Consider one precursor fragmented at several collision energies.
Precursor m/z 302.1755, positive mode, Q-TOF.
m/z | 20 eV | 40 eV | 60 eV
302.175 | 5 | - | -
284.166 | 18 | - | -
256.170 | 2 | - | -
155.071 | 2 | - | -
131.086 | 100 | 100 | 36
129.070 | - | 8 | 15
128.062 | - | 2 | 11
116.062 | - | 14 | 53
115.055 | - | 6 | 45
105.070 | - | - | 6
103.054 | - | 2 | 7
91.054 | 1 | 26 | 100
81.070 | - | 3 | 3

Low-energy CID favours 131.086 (C10H11+), whereas high-energy CID favours 91.054 (C7H7+).
Which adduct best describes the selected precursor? [M+H]+
What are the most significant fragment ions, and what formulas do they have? 284.166 C18H22NO2+; 131.086 C10H11+; 129.070 C10H9+; 128.062 C10H8+; 116.062 C9H8+; 115.055 C9H7+; 91.054 C7H7+
Molecular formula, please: C18H23NO3
Report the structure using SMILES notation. O=C(O)C1CCCC(C(=O)NCc2ccc(C3CC3)cc2)C1
